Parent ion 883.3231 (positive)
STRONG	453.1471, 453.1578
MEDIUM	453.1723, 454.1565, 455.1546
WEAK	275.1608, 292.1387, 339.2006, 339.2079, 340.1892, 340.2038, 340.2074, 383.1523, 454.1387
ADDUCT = [2M+Na]+
FORMULA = C21H26N4O4S
INSTRUMENT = Bruker timsTOF Pro 2
COLLISION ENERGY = 60 eV
CCS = 276.6
